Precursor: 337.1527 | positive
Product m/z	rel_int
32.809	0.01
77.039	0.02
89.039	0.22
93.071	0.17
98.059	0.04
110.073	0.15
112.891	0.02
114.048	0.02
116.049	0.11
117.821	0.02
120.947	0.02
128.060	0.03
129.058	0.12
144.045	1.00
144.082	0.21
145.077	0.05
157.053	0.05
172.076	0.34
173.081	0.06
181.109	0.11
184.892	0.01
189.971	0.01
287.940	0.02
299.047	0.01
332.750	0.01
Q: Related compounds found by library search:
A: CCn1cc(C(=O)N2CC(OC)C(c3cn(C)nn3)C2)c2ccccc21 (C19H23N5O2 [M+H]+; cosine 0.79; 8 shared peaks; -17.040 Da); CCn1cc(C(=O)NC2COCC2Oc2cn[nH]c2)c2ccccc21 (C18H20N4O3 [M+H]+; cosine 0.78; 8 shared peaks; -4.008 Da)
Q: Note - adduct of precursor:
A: [M+Na]+
Q: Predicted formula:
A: C18H22N2O3
Q: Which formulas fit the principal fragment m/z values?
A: 172.076 C11H10NO+, 157.053 C10H7NO+, 144.082 C10H10N+, 144.045 C9H6NO+, 129.058 C9H7N+, 116.049 C8H6N+, 110.073 C7H10O+, 98.059 C5H8NO+
Q: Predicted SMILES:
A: CCn1cc(C(=O)N(CC(C)C(=O)O)C2CC2)c2ccccc21
Q: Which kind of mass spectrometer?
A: Bruker timsTOF Pro 2
Q: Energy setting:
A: 60 eV
Q: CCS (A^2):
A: 184.4
